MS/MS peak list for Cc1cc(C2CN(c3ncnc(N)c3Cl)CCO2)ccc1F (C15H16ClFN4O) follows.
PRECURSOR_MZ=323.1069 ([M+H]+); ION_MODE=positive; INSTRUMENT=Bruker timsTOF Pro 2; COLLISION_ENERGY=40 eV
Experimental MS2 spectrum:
peakList = [(323.1064,0.283),(171.0438,1.000),(145.0270,0.115),(144.0330,0.577),(143.0248,0.179),(142.0174,0.236),(137.0822,0.138),(135.0668,0.167),(130.0172,0.094),(127.0063,0.263),(117.0085,0.060),(109.0637,0.076)]
